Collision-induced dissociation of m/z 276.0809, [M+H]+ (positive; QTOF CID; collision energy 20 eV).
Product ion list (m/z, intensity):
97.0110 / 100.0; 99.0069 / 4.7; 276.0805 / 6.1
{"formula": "C13H13N3O2S", "smiles": "Cc1cc(-c2nnc(NCc3cccs3)o2)c(C)o1"}
